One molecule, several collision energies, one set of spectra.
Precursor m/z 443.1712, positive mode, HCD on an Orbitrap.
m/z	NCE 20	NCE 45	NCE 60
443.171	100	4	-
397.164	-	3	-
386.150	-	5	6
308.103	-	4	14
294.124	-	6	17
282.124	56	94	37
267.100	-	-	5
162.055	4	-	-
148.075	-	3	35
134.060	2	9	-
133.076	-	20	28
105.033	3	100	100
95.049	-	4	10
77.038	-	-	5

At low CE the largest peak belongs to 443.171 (C25H23N4O4+); by high CE, 105.033 (C7H5O+) is largest.
1. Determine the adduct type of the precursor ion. [M+H]+
2. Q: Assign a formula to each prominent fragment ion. 308.103 C17H14N3O3+; 294.124 C17H16N3O2+; 282.124 C16H16N3O2+; 133.076 C8H9N2+; 105.033 C7H5O+
3. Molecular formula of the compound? C25H22N4O4
4. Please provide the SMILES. COc1ccc(-n2c(C)nc3ccc(NC(=O)CNC(=O)c4ccccc4)cc3c2=O)cc1
